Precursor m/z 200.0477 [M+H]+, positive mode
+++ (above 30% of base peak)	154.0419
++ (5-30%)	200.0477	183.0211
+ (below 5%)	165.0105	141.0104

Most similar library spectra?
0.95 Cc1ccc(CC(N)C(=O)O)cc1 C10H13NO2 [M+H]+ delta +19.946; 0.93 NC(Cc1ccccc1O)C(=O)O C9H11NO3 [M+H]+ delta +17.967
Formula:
C9H10ClNO2
Losses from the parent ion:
H3N (ammonia) to 183.0211; CH2O2 (formic acid (or H2O + CO)) to 154.0419
What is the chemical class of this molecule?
Amino acids, peptides, and analogues
What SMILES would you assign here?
NC(Cc1ccc(Cl)cc1)C(=O)O
Name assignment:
Fenclonine
MS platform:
Orbitrap ID-X
Energy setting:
NCE 15
